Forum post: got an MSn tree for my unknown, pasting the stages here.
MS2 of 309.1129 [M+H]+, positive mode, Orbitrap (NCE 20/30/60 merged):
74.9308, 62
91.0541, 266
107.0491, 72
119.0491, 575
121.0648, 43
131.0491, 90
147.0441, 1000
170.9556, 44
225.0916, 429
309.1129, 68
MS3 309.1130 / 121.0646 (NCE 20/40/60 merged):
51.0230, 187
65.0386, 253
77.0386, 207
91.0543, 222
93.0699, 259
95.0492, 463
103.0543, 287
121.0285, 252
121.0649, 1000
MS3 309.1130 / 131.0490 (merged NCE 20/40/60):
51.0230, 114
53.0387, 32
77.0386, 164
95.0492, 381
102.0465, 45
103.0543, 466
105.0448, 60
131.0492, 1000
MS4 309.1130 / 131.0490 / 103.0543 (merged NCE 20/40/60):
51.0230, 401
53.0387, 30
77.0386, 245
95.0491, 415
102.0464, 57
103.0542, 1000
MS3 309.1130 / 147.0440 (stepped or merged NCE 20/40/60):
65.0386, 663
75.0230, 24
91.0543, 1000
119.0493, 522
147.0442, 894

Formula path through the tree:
C19H17O4+, minus C11H8O3 gives C8H9O+
C19H17O4+, minus C10H10O3 gives C9H7O+, minus CO gives C8H7+
C19H17O4+, minus C10H10O2 gives C9H7O2+
formula	C19H16O4
smiles	O=C(C=Cc1ccc(O)cc1)CC(=O)C=Cc1ccc(O)cc1
name	Bisdemethoxycurcumin
reported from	Curcuma longa, Curcuma zedoaria, Curcuma mangga, Curcuma xanthorrhiza, among others
